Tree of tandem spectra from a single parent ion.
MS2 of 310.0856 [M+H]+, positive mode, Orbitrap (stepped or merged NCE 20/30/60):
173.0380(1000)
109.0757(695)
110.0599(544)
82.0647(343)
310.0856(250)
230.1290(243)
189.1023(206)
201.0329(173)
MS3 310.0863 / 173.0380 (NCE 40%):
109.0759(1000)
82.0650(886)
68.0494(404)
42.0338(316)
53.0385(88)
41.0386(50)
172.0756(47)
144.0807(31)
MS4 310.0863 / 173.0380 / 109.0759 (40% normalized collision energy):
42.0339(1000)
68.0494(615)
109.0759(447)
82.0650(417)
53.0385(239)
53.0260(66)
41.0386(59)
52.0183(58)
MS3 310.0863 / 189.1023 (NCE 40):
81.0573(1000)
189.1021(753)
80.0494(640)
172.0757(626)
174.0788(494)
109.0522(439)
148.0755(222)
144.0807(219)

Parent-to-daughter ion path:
C13H16N3O4S+, minus C7H7NO2 gives C6H9N2O2S+, minus O2S gives C6H9N2+
C13H16N3O4S+, minus C2H3NO3S gives C11H13N2O+
Which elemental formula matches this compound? C13H15N3O4S
Annotation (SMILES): CC1=NS(=O)(=O)NC(C)=C1CC(=O)Nc1cccc(O)c1
